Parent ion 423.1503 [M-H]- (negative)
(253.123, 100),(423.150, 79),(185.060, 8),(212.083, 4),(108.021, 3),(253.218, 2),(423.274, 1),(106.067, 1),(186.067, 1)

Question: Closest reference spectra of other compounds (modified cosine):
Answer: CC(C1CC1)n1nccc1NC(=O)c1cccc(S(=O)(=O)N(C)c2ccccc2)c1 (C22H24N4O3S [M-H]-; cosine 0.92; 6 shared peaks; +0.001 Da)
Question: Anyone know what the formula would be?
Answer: C22H24N4O3S
Question: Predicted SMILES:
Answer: CN(c1ccccc1)S(=O)(=O)c1cccc(C(=O)Nc2ccnn2C2CCCC2)c1
Question: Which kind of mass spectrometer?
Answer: Bruker timsTOF Pro 2
Question: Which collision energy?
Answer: stepped 20/40/60 eV
Question: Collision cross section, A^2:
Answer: 201.7
